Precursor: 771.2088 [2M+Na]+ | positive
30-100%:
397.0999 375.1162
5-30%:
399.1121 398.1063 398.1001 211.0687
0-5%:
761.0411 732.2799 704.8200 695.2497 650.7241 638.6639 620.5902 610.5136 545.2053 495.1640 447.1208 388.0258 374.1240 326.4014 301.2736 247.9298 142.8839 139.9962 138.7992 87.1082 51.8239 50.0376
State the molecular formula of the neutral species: C19H19FN2O3S
Structural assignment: O=C1C(NS(=O)(=O)c2ccc3c(c2)CCC3)CCN1c1ccccc1F
Instrument: Bruker timsTOF Pro 2
Which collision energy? stepped 20/40/60 eV
CCS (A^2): 271.1
